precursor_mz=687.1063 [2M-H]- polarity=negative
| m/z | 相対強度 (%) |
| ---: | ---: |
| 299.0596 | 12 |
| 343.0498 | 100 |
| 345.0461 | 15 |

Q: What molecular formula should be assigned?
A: C17H13ClN2O4
Q: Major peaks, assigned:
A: 343.0498 C17H12ClN2O4-, 299.0596 C16H12ClN2O2-
Q: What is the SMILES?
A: O=C1CCc2cc(C(=O)Nc3ccc(Cl)c(C(=O)O)c3)ccc2N1
Q: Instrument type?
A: Bruker timsTOF Pro 2
Q: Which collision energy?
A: 20 eV
Q: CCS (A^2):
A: 249.3
